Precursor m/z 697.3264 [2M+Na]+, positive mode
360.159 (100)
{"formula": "C18H24FNO4", "instrument": "Bruker timsTOF Pro 2", "collision_energy": "40 eV", "ccs": "244.4"}
